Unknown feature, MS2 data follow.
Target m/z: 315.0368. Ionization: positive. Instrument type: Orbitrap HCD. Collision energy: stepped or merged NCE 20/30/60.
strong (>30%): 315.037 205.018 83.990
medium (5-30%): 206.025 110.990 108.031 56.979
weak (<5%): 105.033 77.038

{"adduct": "[M+H]+", "formula": "C14H10N4OS2", "smiles": "c1ccc(SCc2nnc3sc(-c4ccco4)nn23)cc1"}
